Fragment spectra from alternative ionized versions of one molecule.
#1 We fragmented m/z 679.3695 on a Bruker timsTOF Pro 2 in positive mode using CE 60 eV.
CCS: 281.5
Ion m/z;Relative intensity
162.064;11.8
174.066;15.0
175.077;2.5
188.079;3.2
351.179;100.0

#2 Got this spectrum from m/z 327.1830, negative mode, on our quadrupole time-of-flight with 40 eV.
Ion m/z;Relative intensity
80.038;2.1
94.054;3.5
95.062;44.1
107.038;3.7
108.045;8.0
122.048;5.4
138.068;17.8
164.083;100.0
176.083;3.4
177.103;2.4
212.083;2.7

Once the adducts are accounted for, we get 328.1901 from 679.3695 as [2M+Na]+, 328.1903 from 327.1830 as [M-H]-.
- What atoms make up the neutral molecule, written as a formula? C18H24N4O2
- Fragment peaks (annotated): from the [M-H]- precursor, 164.083 C8H10N3O-, 138.068 C6H8N3O-, 122.048 C6H6N2O-, 108.045 C6H6NO-, 95.062 C5H7N2-
- Annotation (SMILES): CCOc1ccccc1N1CCN(C(=O)c2c[nH]c(CC)n2)CC1
